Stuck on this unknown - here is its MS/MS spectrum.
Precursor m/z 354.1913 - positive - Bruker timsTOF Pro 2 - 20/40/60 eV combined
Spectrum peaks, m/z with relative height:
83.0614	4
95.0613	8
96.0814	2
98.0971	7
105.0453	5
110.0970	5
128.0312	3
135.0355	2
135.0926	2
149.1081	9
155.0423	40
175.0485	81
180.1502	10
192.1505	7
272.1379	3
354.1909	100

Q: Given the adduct [M+H]+, what is the neutral mass? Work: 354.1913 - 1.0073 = 353.1840 Da.
Only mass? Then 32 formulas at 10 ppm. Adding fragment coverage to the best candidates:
C14H23F4N5O +0.4 ppm, 67%
C12H28FN7S2 +2.4 ppm, 79%
C17H22F3N5 +3.7 ppm, 93%
Formula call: C17H22F3N5 | +3.7 ppm | RDBE 8
Observed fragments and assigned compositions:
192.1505 C11H18N3+, loss of C6H5F3N2
180.1502 C10H18N3+, loss of C7H5F3N2
175.0485 C7H6F3N2+, loss of C10H17N3
155.0423 C7H5F2N2+, loss of C10H18FN3
149.1081 C9H13N2+, loss of C8H10F3N3
110.0970 C7H12N+, loss of C10H11F3N4
105.0453 C6H5N2+, loss of C11H18F3N3
98.0971 C6H12N+, loss of C11H11F3N4
95.0613 C5H7N2+, loss of C12H16F3N3
Substructures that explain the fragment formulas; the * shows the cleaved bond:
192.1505 *CC1CCCN(C)C1c1ccnn1C
180.1502 *C1CCCN(C)C1c1ccnn1C
175.0485 *CNc1ccnc(C(F)(F)F)c1
110.0970 *CC1CCCN(C)C1*
With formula C17H22F3N5, the structure that explains the spectrum is CN1CCCC(CNc2ccnc(C(F)(F)F)c2)C1c1ccnn1C.
